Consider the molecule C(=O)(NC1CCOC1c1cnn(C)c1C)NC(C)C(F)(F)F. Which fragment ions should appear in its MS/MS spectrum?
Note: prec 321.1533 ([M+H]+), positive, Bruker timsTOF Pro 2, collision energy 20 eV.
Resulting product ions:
106.0328|2.9 [C3H4F2N2+] 164.1186|10.7 [C9H14N3+] 181.1191|13.4 182.1292|54.5 [C9H16N3O+] 225.0856|100.0 [C8H12F3N2O2+] 232.0309|2.9 268.0373|2.9 291.1451|17.8 [C12H18F3N4O+] 304.1265|10.8 [C13H17F3N3O2+] 321.1577|8.4 [C13H20F3N4O2+]
